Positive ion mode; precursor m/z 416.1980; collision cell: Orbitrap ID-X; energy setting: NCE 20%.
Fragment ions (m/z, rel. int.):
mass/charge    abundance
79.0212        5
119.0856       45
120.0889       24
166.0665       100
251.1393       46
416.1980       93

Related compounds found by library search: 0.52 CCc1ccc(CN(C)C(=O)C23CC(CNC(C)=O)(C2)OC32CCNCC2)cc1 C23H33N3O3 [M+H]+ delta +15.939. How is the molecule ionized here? [M+H]+. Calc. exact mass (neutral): 415.1907. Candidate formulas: C22H26FN3O4 (0.0 ppm), C16H34ClN3O5S (-0.1 ppm), C23H22FN7 (-3.2 ppm), C17H29N5O5S (+4.3 ppm); 55 CHNOPSFCl formulas within 5 ppm. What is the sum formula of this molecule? C22H26FN3O4. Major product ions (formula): 251.1393 C13H19N2O3+; 166.0665 C9H9FNO+. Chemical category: Organoheterocyclic compounds > Diazinanes > Piperazines. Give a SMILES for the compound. O=C(NCCN1CCN(c2cccc3c2OCC(CO)O3)CC1)c1ccc(F)cc1. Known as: Flesinoxan.
